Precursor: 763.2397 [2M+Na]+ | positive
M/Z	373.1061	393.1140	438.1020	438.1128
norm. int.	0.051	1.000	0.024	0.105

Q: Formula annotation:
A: C19H16F2N4O2
Q: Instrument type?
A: Bruker timsTOF Pro 2
Q: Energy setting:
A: 40 eV
Q: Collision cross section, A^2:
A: 269.2
